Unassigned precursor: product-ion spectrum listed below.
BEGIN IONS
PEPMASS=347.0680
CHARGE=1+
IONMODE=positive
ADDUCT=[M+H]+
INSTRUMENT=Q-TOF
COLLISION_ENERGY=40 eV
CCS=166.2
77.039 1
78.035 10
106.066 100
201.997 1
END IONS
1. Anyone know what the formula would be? C14H13F3N2O3S
2. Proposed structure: CC(NS(=O)(=O)c1ccccc1OC(F)(F)F)c1ccccn1
